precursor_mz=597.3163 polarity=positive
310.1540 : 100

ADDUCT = [2M+Na]+
FORMULA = C16H21N3O2
INSTRUMENT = Bruker timsTOF Pro 2
COLLISION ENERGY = stepped 20/40/60 eV
CCS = 261.1
